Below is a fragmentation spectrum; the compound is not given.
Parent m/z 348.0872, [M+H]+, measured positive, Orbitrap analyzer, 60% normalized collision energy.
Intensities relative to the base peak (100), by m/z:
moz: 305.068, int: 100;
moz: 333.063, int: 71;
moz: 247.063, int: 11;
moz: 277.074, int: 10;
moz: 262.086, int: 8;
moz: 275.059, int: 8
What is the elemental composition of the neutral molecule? C20H13NO5. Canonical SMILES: Cn1c(=O)c2c3c(ccc2c2ccc4cc5c(cc4c21)OCO5)OCO3. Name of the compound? Hydroxysanguinarine. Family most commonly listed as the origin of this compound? Papaveraceae.
